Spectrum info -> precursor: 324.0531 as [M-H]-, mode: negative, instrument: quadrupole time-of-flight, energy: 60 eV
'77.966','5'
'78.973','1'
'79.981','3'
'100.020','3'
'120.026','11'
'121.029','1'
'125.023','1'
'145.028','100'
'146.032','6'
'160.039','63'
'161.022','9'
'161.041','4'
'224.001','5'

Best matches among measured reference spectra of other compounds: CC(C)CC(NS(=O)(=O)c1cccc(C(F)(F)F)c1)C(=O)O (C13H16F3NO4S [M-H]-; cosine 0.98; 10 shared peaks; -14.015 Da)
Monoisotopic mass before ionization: 325.0596
Possible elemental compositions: C12H14F3NO4S (+2.5 ppm), C16H12N3O3P (-3.8 ppm), C13H8ClN9 (+3.9 ppm), C7H17F2N3O5S2 (+8.0 ppm); 78 CHNOPSFCl formulas within 10 ppm
Provide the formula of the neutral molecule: C12H14F3NO4S
Key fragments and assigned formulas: 224.001 C7H5F3NO2S-; 145.028 C7H4F3-; 79.981 H2NO2S-; 77.966 NO2S-
Structure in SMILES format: CC(C)C(NS(=O)(=O)c1cccc(C(F)(F)F)c1)C(=O)O
What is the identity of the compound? 3-methyl-2-[3-(trifluoromethyl)benzenesulfonamido]butanoic acid
